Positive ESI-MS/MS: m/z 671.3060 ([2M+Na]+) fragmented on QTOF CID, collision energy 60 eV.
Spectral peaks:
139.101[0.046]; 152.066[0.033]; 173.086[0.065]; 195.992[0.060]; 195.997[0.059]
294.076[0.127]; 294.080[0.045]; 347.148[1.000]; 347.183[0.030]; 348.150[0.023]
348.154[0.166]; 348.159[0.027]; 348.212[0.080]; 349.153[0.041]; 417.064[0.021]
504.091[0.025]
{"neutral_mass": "324.1586", "formula": "C18H20N4O2", "fragments": "347.148 C18H20N4NaO2+", "smiles": "Cc1ccc2c(CC(=O)N3CCCC3c3nc[nH]n3)coc2c1C", "name": "2-(6,7-dimethyl-1-benzofuran-3-yl)-1-[(2R)-2-(1H-1,2,4-triazol-3-yl)pyrrolidin-1-yl]ethan-1-one"}
